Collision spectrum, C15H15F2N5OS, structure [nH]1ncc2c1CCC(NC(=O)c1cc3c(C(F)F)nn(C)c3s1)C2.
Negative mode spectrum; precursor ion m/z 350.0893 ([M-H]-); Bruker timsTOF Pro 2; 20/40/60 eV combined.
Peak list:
strong (>30%): 94.010 162.067 [C8H8N3O-] 167.008 [C7H4FN2S-] 187.015 [C7H5F2N2S-] 350.090 [C15H14F2N5OS-]
medium (5-30%): 74.004 [C5N-]
CCS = 186.2
